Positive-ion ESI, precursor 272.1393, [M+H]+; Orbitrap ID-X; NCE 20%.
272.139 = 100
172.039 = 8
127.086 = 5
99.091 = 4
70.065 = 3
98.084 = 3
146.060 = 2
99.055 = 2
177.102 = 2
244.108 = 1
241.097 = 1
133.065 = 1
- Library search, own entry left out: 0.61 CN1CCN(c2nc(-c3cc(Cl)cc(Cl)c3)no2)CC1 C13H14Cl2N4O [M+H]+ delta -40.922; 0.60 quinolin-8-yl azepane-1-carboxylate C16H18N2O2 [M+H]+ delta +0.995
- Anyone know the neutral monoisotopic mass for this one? 271.1321
- From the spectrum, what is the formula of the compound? C15H17N3O2
- Formula, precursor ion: C15H18N3O2+
- Is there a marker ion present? 70.065 = pyrrolinium (proline/pyrrolidine immonium)
- In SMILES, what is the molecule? CN(C(=O)c1cc(=O)[nH]c2ccccc12)C1CCNC1
